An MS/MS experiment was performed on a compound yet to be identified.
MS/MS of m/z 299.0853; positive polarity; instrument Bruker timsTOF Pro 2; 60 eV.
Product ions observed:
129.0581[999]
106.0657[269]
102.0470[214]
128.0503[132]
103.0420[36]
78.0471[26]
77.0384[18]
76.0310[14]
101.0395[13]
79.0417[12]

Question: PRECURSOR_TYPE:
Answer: [M+H]+
Question: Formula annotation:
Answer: C16H14N2O2S
Question: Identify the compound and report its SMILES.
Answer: Cc1ccc(NS(=O)(=O)c2cccc3cnccc23)cc1
Question: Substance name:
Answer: N-(4-methylphenyl)isoquinoline-5-sulfonamide
